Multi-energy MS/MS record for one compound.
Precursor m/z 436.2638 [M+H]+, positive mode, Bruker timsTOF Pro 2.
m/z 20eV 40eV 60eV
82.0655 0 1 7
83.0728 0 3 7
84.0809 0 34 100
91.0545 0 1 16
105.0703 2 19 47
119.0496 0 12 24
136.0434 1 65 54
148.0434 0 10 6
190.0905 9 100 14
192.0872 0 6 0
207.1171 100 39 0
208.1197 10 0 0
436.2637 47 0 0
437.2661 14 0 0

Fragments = 190.0905 C8H16NO2S+, 148.0434 C5H10NO2S+, 136.0434 C4H10NO2S+, 119.0496 C8H7O+, 105.0703 C8H9+, 91.0545 C7H7+, 84.0809 C5H10N+
Formula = C23H37N3O3S
Smiles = CCCS(=O)(=O)N1CCC(NC(=O)NCC2(c3ccccc3C)CCCCC2)CC1
